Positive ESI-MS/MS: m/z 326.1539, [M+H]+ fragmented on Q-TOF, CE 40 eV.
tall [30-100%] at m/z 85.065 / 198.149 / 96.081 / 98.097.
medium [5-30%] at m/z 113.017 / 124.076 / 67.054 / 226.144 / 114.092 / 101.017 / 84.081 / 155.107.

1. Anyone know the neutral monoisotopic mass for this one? 325.1460
2. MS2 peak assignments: 226.144 C12H20NO3+; 198.149 C11H20NO2+; 124.076 C7H10NO+; 113.017 C4H5N2S+; 98.097 C6H12N+; 96.081 C6H10N+; 85.065 C5H9O+; 67.054 C5H7+
3. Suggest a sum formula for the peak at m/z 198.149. C11H20NO2+
4. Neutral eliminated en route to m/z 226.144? C3H4N2S
5. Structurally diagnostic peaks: 84.081 = tetrahydropyridinium (piperidine type)
6. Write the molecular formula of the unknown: C15H23N3O3S
7. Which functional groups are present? amide, tertiary amine, piperidine, thiazole
8. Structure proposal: O=C(CN1CCC(OCC2CCCO2)CC1)Nc1nccs1
